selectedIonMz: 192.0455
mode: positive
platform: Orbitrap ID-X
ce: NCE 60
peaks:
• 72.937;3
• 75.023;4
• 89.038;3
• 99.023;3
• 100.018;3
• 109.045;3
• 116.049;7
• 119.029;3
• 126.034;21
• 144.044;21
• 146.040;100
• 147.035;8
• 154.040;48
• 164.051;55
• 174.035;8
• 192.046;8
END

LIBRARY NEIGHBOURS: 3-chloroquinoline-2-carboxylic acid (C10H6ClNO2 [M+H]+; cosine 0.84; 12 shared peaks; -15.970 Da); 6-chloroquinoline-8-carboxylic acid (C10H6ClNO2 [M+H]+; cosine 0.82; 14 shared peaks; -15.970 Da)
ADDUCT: [M+H]+
FORMULA: C10H6FNO2
SMILES: c1c(F)cc(C(=O)O)c2ncccc12
